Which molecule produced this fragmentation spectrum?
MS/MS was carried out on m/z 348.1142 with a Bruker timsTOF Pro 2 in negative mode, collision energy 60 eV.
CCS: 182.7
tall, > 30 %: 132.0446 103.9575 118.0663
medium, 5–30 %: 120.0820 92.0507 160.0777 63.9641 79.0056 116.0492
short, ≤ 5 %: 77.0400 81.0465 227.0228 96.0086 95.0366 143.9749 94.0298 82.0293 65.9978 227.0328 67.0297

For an [M-H]- ion, the uncharged species has mass 348.1142 + 1.0073 = 349.1215 Da.
Got 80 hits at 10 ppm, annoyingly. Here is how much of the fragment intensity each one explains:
C15H25ClNO4P +1.4 ppm, 95%
C12H20FN5O4S -1.5 ppm, 99%
C15H19N5O3S +1.8 ppm, 100%
C13H24N3O4PS -3.0 ppm, 99%
C14H24ClN3O3S -3.5 ppm, 99%
Highest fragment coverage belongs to C15H19N5O3S, which deviates by +1.8 ppm and has RDBE 9.
Fragment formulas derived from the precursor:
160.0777 C10H10NO-, loss of C5H8N4O2S
132.0446 C8H6NO-, loss of C7H12N4O2S
120.0820 C8H10N-, loss of C7H8N4O3S
118.0663 C8H8N-, loss of C7H10N4O3S
116.0492 C8H6N-, loss of C7H12N4O3S
103.9575 C2O3S-, loss of C13H18N5
92.0507 C6H6N-, loss of C9H12N4O3S
77.0400 C6H5-, loss of C9H13N5O3S
63.9641 O2S-, loss of C15H18N5O
We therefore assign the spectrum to C1CC1n1nnnc1CS(=O)(=O)CC(=O)N(CC)c1ccccc1, a compound of formula C15H19N5O3S.
